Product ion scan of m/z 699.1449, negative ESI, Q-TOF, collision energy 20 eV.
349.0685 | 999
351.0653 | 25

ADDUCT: [2M-H]-
FORMULA: C16H18N2O3S2
FRAGMENTS: 349.0685 C16H17N2O3S2-
